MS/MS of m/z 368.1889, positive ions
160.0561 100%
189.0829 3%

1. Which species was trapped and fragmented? [M+H]+
2. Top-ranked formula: C20H22FN5O
3. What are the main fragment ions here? 189.0829 C11H10FN2+, 160.0561 C10H7FN+
4. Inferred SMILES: CN1C(=O)CC(CNCc2ccc(F)c3cccnc23)C1c1cnn(C)c1
5. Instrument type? Bruker timsTOF Pro 2
6. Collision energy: 40 eV
7. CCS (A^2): 187.0
